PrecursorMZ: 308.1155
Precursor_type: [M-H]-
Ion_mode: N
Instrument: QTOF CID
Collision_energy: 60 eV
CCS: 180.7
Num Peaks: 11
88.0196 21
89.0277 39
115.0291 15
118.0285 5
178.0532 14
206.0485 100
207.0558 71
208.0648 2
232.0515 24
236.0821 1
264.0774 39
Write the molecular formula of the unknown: C16H15N5O2
Q: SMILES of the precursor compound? CNC(=O)c1cccc(NC(=O)c2ccc3c(c2)nnn3C)c1
